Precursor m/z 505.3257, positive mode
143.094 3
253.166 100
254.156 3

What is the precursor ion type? [2M+H]+
Formula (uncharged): C12H20N4O2
Peak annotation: 253.166 C12H21N4O2+
What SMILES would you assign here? C(CCc1n[nH]c(=O)[nH]1)NC(=O)C1CCCCC1
Instrument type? Bruker timsTOF Pro 2
Energy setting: 20 eV
Collision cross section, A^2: 233.5
